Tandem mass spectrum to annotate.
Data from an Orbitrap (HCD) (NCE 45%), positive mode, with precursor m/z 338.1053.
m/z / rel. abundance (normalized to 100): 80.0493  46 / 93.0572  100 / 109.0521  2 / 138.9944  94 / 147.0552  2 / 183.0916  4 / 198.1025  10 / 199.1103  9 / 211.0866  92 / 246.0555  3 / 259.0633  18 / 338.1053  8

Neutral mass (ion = [M+H]+): 338.1053 - 1.0073 = 337.0980 Da.
Accurate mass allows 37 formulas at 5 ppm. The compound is C19H16ClN3O (-0.5 ppm, 13 rings plus double bonds).
Working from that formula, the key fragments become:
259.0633 C14H12ClN2O+, loss of C5H5N
211.0866 C13H11N2O+, loss of C6H6ClN
199.1103 C12H13N3+, loss of C7H4ClO
198.1025 C12H12N3+, loss of C7H5ClO
138.9944 C7H4ClO+, loss of C12H13N3
93.0572 C6H7N+, loss of C13H10ClN2O
80.0493 C5H6N+, loss of C14H11ClN2O
Cleavage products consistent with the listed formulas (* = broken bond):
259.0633 *CNc1cccc(NC(=O)c2ccccc2Cl)c1
211.0866 *Nc1cccc(NC(=O)c2ccccc2*)c1
199.1103 *Nc1cccc(NCc2ccncc2)c1
198.1025 *Nc1cccc(NCc2ccncc2)c1
This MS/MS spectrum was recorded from O=C(Nc1cccc(NCc2ccncc2)c1)c1ccccc1Cl, which has the formula C19H16ClN3O.
